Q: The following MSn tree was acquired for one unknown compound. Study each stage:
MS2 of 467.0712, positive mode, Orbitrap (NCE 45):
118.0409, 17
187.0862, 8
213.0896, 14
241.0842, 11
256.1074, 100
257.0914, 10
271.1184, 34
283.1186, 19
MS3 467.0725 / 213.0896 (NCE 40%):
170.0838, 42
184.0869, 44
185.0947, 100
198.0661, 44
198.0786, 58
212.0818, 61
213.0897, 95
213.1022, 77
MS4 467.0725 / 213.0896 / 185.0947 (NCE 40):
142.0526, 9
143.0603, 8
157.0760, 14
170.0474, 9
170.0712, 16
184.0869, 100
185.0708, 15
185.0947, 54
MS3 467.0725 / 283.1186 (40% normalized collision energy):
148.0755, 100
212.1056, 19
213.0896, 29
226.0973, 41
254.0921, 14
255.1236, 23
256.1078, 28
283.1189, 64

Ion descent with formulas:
C22H20BrN4O3+, minus C7H5BrO gives C15H15N4O2+
{"adduct": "[M+H]+", "formula": "C22H19BrN4O3", "smiles": "COc1cccc(-n2nc3c(=O)n(CC(=O)c4ccc(Br)cc4)nc(C)c3c2C)c1"}
